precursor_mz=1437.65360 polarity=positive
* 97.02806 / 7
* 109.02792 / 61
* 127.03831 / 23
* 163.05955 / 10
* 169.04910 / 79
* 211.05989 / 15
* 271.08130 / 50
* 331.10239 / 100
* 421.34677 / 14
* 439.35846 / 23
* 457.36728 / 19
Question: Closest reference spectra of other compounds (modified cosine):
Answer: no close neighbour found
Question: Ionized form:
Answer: [M+H]+
Question: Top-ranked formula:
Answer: C67H104O33
Question: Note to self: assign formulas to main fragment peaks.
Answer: 331.10239 C14H19O9+; 271.08130 C12H15O7+; 211.05989 C10H11O5+; 169.04910 C8H9O4+; 163.05955 C6H11O5+; 127.03831 C6H7O3+; 109.02792 C6H5O2+; 97.02806 C5H5O2+
Question: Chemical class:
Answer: Lipids and lipid-like molecules > Prenol lipids
Question: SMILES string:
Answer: CC(=O)OCC1OC(OC2C(O)COC(OC3C(O)C(C)(C)CC4C5=CCC6C7(C)CCC(OC8OC(C(=O)O)C(O)C(O)C8OC8OC(CO)C(O)C(O)C8OC8OC(CO)C(O)C(O)C8O)C(C)(CO)C7CCC6(C)C5(C)CCC43C)C2O)C(OC(C)=O)C(OC(C)=O)C1OC(C)=O
Question: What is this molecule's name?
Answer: soyasaponin Ab
Question: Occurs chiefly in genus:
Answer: Glycine
Question: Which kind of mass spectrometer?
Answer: Orbitrap ID-X
Question: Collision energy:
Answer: 20% (normalized)
